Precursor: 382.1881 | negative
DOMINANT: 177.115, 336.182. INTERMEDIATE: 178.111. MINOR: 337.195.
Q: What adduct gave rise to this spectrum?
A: [M+HCOO]-
Q: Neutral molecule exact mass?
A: 337.1903
Q: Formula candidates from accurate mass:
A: C19H23N5O (-1.1 ppm), C18H27NO5 (+2.9 ppm), C16H32FNOS2 (-3.1 ppm), C13H28ClN5O3 (+5.4 ppm), C15H29ClFN3O2 (-9.9 ppm); 21 CHNOPSFCl formulas within 10 ppm
Q: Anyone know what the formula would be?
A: C19H23N5O
Q: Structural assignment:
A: O=C(NC1Cc2ccccc2C1)N1CCC(Nc2cccnn2)CC1
Q: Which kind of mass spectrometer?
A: Bruker timsTOF Pro 2
Q: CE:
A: 20 eV
Q: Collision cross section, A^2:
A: 197.3
